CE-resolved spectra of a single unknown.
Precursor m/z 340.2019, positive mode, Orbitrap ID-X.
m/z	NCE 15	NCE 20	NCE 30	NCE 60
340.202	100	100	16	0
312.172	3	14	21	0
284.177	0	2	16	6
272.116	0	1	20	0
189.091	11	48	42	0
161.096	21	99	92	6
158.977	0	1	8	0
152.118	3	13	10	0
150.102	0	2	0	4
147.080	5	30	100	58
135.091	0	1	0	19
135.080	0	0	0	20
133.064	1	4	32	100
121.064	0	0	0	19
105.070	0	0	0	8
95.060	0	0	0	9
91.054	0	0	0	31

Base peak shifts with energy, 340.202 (C20H26N3O2+) first, then 133.064 (C9H9O+) at the top of the ramp.
{"adduct": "[M+H]+", "fragments": "312.172 C18H22N3O2+; 284.177 C17H22N3O+; 189.091 C12H13O2+; 161.096 C11H13O+; 152.118 C8H14N3+; 147.080 C10H11O+; 135.091 C8H11N2+; 135.080 C9H11O+", "formula": "C20H25N3O2", "smiles": "COc1ccc(C2(C(=O)N3CCC(c4cnn(C)c4)C3)CCC2)cc1"}
